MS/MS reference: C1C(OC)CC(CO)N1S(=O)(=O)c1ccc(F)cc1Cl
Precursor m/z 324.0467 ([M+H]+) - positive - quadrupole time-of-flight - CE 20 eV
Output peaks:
68.0505 (6) [C4H6N+] 82.0659 (5) [C5H8N+] 98.0609 (7) [C5H8NO+] 99.0683 (6) [C5H9NO+] 112.0765 (10) [C6H10NO+] 113.0843 (100) [C6H11NO+] 128.0717 (27) [C6H10NO2+] 192.9530 (21) [C6H3ClFO2S+] 274.0106 (42) [C11H10ClFNO2S+] 292.0212 (10) [C11H12ClFNO3S+] 306.0366 (58) [C12H14ClFNO3S+] 324.0472 (14) [C12H16ClFNO4S+]
Collision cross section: 159.3
